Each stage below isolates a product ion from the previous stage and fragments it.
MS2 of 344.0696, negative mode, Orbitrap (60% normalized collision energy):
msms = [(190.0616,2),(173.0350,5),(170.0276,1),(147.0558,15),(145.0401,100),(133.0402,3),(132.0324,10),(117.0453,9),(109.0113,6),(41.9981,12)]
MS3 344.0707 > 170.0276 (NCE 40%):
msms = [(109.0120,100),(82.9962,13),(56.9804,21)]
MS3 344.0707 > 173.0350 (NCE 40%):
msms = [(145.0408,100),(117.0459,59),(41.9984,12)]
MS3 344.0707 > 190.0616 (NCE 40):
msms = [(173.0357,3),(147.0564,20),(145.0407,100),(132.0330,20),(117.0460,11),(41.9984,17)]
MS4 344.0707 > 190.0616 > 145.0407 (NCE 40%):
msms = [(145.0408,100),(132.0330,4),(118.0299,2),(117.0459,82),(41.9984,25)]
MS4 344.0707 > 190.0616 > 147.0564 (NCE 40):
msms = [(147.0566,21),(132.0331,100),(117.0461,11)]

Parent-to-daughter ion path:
C16H14N3O4S- -(C9H6N2O2)-> C7H8NO2S-
C16H14N3O4S- -(C7H9NO2S)-> C9H5N2O2-
C16H14N3O4S- -(C7H6O2S)-> C9H8N3O2- -(CH3NO)-> C8H5N2O-
C16H14N3O4S- -(C7H6O2S)-> C9H8N3O2- -(CHNO)-> C8H7N2O-
{"adduct": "[M-H]-", "formula": "C16H15N3O4S", "smiles": "O=C(O)CC(NC(=O)Cn1c(=O)[nH]c2ccccc21)c1cccs1"}
